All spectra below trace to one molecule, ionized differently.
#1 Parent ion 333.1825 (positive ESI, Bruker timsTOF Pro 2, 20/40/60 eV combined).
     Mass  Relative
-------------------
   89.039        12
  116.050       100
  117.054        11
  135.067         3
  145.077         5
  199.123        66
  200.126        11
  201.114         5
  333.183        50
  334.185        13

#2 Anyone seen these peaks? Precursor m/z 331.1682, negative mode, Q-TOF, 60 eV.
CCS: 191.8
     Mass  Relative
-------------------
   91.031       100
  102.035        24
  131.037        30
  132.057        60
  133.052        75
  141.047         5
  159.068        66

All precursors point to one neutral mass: 332.1752 from 333.1825 as [M+H]+, 332.1755 from 331.1682 as [M-H]-.
{"formula": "C19H20N6", "fragments": "from the [M-H]- precursor, 159.068 C8H7N4-; 133.052 C6H5N4-; 132.057 C7H6N3-; 131.037 C6H3N4-; 102.035 C7H4N-", "smiles": "N#Cc1cccc(CN2CCC(Nc3ncnn4cccc34)CC2)c1"}
